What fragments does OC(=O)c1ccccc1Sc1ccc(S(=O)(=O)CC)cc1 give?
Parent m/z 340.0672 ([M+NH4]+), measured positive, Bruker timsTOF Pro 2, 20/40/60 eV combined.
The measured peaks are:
212.029 100 C13H8OS+
184.034 50 C12H8S+
305.031 44 C15H13O3S2+
258.988 7 C13H7O2S2+
276.999 6 C13H9O3S2+
183.026 3 C12H7S+
241.068 3
152.062 2
202.998 2 C11H7S2+
